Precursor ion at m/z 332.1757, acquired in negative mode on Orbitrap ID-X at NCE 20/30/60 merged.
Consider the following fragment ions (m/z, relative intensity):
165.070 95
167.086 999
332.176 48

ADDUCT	[M-H]-
NEUTRAL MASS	333.1841
CANDIDATE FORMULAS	C16H23F4N3 (+0.5 ppm), C10H25F2N5O5 (+1.8 ppm), C13H24F5N3O (-2.9 ppm), C15H28ClN3O3 (+3.2 ppm), C21H23N3O (-3.4 ppm); 11 CHNOPSFCl formulas within 5 ppm
FORMULA	C21H23N3O
FRAGMENTS	167.086 C13H11-; 165.070 C13H9-
SMILES	Cc1cc(NC(=O)C(c2ccccc2)c2ccccc2)n(C(C)C)n1
